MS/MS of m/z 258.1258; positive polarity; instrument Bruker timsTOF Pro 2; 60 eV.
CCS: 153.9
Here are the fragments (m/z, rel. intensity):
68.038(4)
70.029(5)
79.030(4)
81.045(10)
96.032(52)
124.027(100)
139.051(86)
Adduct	[M+H]+
Neutral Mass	257.1176
Precursor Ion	C11H17FN3O3+
Fragments	139.051 C6H7N2O2+; 70.029 C3H4NO+; 68.038 C3H4N2+
Formula	C11H16FN3O3
Rdbe	5
Groups	amide, methoxy, morpholine, pyrazole
Smiles	COc1cc(C(=O)N2CCOC(CF)C2)nn1C
Name	2-(fluoromethyl)-4-(5-methoxy-1-methyl-1H-pyrazole-3-carbonyl)morpholine
